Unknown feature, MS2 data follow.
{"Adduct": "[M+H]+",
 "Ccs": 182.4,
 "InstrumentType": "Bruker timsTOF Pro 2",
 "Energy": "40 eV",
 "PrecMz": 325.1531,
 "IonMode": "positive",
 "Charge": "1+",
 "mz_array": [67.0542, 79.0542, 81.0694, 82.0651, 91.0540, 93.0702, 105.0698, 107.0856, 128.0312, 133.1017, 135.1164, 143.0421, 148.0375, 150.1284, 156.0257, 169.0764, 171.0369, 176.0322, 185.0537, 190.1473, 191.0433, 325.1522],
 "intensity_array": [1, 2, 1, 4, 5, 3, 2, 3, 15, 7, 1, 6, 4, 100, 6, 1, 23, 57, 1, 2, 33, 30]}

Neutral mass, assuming [M+H]+: 325.1531 - 1.0073 = 324.1458 Da.
Q: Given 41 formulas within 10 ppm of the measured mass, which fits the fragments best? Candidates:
C12H17FN8O2 -0.1 ppm, 100%
C13H21N6O2P -1.7 ppm, 98%
C17H19F3N2O +2.7 ppm, 100%
C20H18F2N2 +6.2 ppm, 98%
Fragments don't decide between C17H19F3N2O and C12H17FN8O2 here. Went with C17H19F3N2O (+2.7 ppm, RDBE 8).
Interpretation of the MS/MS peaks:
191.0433 C7H6F3N2O+, loss of C10H14
176.0322 C7H5F3NO+, loss of C10H15N
171.0369 C7H5F2N2O+, loss of C10H15F
133.1017 C10H13+, loss of C7H7F3N2O
128.0312 C6H4F2N+, loss of C11H16FNO
Assign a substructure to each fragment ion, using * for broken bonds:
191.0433 *NC(=O)c1ccc(C(F)(F)F)nc1
176.0322 *C(=O)c1ccc(C(F)(F)F)nc1
133.1017 *C1CC2CC1C1CCCC21
So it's O=C(NC1CC2CC1C1CCCC21)c1ccc(C(F)(F)F)nc1, which fits C17H19F3N2O.
